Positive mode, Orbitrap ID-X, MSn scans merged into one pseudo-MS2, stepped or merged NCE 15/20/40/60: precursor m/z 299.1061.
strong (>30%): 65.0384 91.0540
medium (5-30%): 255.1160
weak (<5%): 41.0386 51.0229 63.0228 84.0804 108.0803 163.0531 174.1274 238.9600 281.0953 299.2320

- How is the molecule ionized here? [M+H]+
- From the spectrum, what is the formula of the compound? C13H18N2O4S
- Which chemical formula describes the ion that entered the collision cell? C13H19N2O4S+
- Key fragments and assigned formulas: 255.1160 C12H19N2O2S+; 91.0540 C7H7+; 65.0384 C5H5+
- Candidate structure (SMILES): NS(=O)(=O)C1CCCN(C(=O)OCc2ccccc2)C1
